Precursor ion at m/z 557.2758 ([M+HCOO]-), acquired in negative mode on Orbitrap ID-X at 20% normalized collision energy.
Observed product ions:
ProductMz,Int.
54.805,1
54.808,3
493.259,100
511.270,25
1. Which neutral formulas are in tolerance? C30H40O7 (+0.4 ppm), C28H42F2O4S (+0.8 ppm), C22H43F2N4O3PS (+2.8 ppm); 94 CHNOPSFCl formulas within 5 ppm
2. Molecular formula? C30H40O7
3. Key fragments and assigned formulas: 511.270 C30H39O7-; 493.259 C30H37O6-
4. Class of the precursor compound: Prenol lipids
5. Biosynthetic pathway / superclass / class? Terpenoids; Triterpenoids; Lanostane, Tirucallane and Euphane triterpenoids
6. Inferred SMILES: CC(=CC(=O)CC(C)C(=O)O)C1CC(=O)C2(C)C3=C(C(=O)CC12C)C1(C)CCC(=O)C(C)(C)C1CC3O
7. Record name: Ganoderenic Acid D
